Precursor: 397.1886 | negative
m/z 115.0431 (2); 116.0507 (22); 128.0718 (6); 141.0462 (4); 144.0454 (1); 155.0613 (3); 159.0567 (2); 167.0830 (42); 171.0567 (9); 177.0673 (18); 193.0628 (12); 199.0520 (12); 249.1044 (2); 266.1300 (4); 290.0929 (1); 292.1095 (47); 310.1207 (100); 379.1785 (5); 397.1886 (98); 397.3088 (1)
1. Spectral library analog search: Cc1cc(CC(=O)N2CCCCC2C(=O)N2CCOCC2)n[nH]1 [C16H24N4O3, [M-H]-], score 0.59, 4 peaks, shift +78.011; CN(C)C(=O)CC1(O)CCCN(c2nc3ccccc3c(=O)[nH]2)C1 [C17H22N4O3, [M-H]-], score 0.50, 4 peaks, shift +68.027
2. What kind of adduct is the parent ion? [M-H]-
3. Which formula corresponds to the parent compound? C21H26N4O4
4. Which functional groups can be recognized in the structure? amide; benzene ring; indole; piperidine; morpholine
5. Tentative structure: O=C(NCC(=O)N1CCCCC1C(=O)N1CCOCC1)c1cc2ccccc2[nH]1
6. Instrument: Bruker timsTOF Pro 2
7. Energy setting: stepped 20/40/60 eV
8. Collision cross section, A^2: 193.3
